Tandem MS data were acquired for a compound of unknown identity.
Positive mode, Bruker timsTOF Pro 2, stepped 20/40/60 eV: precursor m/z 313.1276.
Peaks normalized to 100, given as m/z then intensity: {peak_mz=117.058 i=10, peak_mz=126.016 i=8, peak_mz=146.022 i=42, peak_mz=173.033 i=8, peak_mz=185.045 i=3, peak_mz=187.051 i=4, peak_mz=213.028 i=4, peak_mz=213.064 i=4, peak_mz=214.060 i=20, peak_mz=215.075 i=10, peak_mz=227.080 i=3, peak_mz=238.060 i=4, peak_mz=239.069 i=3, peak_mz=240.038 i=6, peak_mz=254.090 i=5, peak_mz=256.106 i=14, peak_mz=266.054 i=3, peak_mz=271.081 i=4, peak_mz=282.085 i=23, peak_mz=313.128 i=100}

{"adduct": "[M+H]+", "formula": "C14H15F3N4O", "groups": "amide, pyridine, pyrazole, trifluoromethyl", "smiles": "CNC(=O)c1cnn(-c2ccc(C(F)(F)F)cn2)c1C(C)C"}
